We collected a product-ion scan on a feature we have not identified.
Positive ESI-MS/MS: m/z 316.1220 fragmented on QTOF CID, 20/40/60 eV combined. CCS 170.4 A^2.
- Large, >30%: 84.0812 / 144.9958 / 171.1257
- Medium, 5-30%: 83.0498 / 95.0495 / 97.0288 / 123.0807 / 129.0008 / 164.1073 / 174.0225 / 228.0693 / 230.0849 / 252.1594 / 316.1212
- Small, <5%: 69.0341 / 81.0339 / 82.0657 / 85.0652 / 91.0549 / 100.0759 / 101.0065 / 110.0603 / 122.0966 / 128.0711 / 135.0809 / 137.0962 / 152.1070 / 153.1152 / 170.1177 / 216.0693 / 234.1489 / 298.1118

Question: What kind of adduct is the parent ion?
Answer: [M+H]+
Question: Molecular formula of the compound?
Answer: C14H21NO5S
Question: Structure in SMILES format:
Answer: Cc1ccc(S(=O)(=O)N2CC(C)(C)OC3(CCOC3)C2)o1
